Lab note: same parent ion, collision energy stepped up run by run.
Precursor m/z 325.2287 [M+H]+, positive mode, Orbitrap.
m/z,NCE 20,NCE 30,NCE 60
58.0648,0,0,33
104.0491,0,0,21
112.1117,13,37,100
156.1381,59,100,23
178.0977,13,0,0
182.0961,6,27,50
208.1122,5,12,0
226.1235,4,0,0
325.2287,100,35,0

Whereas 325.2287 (C21H29N2O+) is the most intense fragment under gentle conditions, 112.1117 (C7H14N+) prevails under harsh ones.
{"formula": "C21H28N2O", "smiles": "OC(CN1CCCCCC1)CN(c1ccccc1)c1ccccc1", "name": "1-(1-azepanyl)-3-(diphenylamino)-2-propanol"}
